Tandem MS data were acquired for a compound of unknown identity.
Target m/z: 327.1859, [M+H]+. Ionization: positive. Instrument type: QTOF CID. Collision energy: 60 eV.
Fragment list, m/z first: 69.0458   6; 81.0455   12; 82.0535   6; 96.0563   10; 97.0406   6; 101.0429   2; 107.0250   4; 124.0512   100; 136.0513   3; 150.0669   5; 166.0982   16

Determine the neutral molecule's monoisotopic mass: 326.1776
The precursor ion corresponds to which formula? C15H27N4O2S+
What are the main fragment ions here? 166.0982 C8H12N3O+; 124.0512 C5H6N3O+; 81.0455 C4H5N2+
Fragment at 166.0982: C8H12N3O+
Seeing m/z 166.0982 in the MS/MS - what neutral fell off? C7H15NOS
Composition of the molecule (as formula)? C15H26N4O2S
RDBE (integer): 5
Detected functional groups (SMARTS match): alcohol; urea; thioether; pyrazole
Suggested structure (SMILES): CC(C)c1nn(C)cc1NC(=O)N(CCO)C1CCSCC1
